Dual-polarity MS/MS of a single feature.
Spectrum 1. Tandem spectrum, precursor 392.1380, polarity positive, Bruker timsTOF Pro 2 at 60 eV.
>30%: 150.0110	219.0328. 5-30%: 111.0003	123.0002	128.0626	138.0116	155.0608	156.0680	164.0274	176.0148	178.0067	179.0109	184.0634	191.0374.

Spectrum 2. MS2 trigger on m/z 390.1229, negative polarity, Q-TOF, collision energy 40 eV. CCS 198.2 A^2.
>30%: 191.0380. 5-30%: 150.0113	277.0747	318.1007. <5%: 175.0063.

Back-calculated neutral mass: 391.1307 from 392.1380 as [M+H]+, 391.1302 from 390.1229 as [M-H]-.
{"formula": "C19H22ClN3O4", "fragments": "from the [M+H]+ precursor, 219.0328 C11H8ClN2O+, 191.0374 C10H8ClN2+, 156.0680 C10H8N2+, 155.0608 C10H7N2+, 111.0003 C6H4Cl+", "smiles": "Cc1nn(-c2ccc(Cl)cc2)cc1C(=O)N(CCC(=O)O)CC1CCCO1", "name": "3-{1-[1-(4-chlorophenyl)-3-methyl-1H-pyrazol-4-yl]-N-[(oxolan-2-yl)methyl]formamido}propanoic acid"}
